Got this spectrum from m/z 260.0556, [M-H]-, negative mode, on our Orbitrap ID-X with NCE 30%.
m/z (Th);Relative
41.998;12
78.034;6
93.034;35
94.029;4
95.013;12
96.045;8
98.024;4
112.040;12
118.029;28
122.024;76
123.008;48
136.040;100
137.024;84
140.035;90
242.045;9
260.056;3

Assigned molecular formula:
C13H11NO5
Moieties:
amide; ketone; phenol; alcohol; benzene ring; epoxide
Compound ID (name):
(+)-DHMEQ
SMILES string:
O=C(NC1=CC(=O)C2OC2C1O)c1ccccc1O
